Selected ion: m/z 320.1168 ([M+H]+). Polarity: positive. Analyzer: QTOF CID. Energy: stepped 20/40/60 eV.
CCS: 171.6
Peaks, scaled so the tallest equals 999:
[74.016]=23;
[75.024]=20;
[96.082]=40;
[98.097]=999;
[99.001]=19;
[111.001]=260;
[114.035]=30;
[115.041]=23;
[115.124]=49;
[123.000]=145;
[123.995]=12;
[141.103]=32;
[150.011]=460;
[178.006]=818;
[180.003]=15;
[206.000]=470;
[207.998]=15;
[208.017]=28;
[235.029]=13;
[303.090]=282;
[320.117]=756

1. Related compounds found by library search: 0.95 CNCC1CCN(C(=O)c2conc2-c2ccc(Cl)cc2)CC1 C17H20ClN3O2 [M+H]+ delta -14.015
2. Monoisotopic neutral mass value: 319.1088
3. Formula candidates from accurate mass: C7H20ClFN7O2P (+2.1 ppm), C16H18ClN3O2 (+2.4 ppm), C11H20F3NO4S (+9.4 ppm), C17H21NOS2 (+9.6 ppm); 54 CHNOPSFCl formulas within 10 ppm
4. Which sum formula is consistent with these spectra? C16H18ClN3O2
5. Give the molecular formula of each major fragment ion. 303.090 C16H16ClN2O2+; 206.000 C10H5ClNO2+; 178.006 C9H5ClNO+; 150.011 C8H5ClN+; 115.124 C6H15N2+; 111.001 C6H4Cl+; 98.097 C6H12N+; 96.082 C6H10N+
6. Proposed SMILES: NCC1CCN(C(=O)c2conc2-c2ccc(Cl)cc2)CC1
